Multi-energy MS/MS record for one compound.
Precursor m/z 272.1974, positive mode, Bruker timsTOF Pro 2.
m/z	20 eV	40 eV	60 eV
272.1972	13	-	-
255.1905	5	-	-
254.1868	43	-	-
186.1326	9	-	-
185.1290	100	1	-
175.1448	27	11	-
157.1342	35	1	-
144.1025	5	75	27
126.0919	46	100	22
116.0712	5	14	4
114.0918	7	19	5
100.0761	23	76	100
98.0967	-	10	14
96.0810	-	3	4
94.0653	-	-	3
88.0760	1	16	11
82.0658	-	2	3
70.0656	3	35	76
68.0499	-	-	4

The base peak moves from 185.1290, C9H17N2O2+, at the lowest energy to 100.0761, C5H10NO+, at the highest.
Ionization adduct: [M+H]+
What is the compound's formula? C13H25N3O3
Tentative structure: CN(CC(O)CN1CCOCC1)C(=O)C1CCCN1
What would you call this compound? N-[2-hydroxy-3-(morpholin-4-yl)propyl]-N-methylpyrrolidine-2-carboxamide
